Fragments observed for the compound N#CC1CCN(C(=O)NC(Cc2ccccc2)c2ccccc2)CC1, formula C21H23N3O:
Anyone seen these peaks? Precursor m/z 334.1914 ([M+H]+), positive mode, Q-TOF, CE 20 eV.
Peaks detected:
large	181.1020 [C14H13+],334.1922 [C21H24N3O+]
medium	111.0923 [C6H11N2+],137.0716 [C7H9N2O+],154.0983 [C7H12N3O+]
small	256.1455 [C15H18N3O+]
